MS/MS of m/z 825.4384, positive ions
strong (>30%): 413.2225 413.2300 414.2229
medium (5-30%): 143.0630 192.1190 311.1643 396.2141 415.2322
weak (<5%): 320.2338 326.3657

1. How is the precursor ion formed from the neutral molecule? [2M+H]+
2. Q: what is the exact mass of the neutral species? 412.2162
3. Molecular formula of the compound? C24H29FN2O3
4. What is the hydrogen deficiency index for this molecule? 11
5. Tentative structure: O=C(NC1CCOC(c2ccccc2)C1)N1CCC(O)(Cc2ccc(F)cc2)CC1
6. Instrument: Bruker timsTOF Pro 2
7. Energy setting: 40 eV
8. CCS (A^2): 276.9
